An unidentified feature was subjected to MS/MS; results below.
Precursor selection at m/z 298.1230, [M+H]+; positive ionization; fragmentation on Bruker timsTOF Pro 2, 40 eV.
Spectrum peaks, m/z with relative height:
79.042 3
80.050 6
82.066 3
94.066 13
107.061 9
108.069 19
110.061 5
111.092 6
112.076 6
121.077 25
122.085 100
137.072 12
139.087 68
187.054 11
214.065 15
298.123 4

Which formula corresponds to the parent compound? C13H19N3O3S. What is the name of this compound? 5-{[6-(dimethylamino)pyridin-3-yl]sulfonyl}-5-azaspiro[2.4]heptan-7-ol. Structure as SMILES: CN(C)c1ccc(S(=O)(=O)N2CC(O)C3(CC3)C2)cn1.
